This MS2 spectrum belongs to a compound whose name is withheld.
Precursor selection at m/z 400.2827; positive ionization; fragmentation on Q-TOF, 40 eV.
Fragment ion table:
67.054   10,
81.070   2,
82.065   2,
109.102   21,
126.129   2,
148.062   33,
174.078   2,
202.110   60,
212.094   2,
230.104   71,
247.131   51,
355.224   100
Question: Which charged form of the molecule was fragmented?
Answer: [M+H]+
Question: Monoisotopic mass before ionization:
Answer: 399.2747
Question: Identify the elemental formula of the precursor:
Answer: C21H34N7O+
Question: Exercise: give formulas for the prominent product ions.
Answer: 355.224 C19H27N6O+, 247.131 C11H15N6O+, 230.104 C11H12N5O+, 202.110 C10H12N5+, 148.062 C6H6N5+
Question: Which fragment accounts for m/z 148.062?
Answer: C6H6N5+
Question: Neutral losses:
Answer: C2H7N (dimethylamine or ethylamine) to 355.224
Question: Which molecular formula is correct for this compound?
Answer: C21H33N7O
Question: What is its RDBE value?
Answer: 9
Question: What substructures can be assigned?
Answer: amide; tertiary amine; aniline nitrogen; piperidine
Question: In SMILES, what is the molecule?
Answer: CN(C)C1(CNC(=O)C2CCN(c3ccc4nncn4n3)CC2)CCCCCC1
